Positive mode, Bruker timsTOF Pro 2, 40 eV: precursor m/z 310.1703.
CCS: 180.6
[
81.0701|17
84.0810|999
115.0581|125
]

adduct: [M+H]+
formula: C14H23N5OS
diagnostic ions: 84.0810 = tetrahydropyridinium (piperidine type)
smiles: CC1(CNC(=O)c2ncn(C3CCCNC3)n2)CCCS1
